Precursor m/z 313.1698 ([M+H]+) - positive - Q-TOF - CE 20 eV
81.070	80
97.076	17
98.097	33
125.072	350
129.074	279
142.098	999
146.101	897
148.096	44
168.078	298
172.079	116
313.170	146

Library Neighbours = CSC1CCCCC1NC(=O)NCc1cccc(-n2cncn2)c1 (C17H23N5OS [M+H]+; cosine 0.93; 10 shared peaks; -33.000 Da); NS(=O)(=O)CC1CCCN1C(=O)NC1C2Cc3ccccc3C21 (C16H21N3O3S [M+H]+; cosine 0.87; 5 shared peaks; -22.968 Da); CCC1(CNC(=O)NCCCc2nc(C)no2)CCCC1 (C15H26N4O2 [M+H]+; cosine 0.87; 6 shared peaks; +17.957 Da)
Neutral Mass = 312.1620
Formula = C14H24N4O2S
Fragments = 172.079 C8H14NOS+; 168.078 C7H10N3O2+; 146.101 C7H16NS+; 142.098 C6H12N3O+; 129.074 C7H13S+; 125.072 C6H9N2O+; 98.097 C6H12N+; 81.070 C6H9+
Smiles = CSC1CCCCC1NC(=O)NCCCc1nc(C)no1
